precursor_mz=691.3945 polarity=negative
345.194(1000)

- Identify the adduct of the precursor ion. [2M-H]-
- What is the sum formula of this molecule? C18H26N4O3
- 2D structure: O=C(O)CCC1CCCN(C(=O)C2CCN(c3cnccn3)CC2)C1
- Instrument: Bruker timsTOF Pro 2
- Collision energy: 40 eV
- Collision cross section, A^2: 260.8
